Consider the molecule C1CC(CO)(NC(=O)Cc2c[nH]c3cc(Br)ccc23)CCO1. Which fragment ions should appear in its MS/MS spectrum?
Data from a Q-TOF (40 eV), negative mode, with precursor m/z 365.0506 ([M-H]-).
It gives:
strong (>30%): 78.918 [Br-] 207.975 [C9H7BrN-] 365.049 [C16H18BrN2O3-]
medium (5-30%): 208.983
Collision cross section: 185.8
